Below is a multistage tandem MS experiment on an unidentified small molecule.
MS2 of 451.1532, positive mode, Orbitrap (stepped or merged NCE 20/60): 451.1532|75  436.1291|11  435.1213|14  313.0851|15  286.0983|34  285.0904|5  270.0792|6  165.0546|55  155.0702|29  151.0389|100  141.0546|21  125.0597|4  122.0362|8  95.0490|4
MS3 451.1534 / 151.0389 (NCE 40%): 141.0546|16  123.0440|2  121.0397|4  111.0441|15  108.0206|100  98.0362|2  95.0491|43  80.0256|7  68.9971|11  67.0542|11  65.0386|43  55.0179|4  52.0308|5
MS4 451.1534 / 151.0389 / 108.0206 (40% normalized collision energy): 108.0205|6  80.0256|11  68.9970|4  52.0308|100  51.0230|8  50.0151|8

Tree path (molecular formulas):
C24H24ClN4O3+, minus C16H17ClN4 gives C8H7O3+, minus C2H3O gives C6H4O2+
What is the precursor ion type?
[M+H]+
What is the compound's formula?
C24H23ClN4O3
What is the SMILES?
COc1cc(OC)cc(C(=O)Nc2ccc(Cl)c(-c3nc4ccc(N(C)C)cc4[nH]3)c2)c1
Common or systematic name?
HhAntag
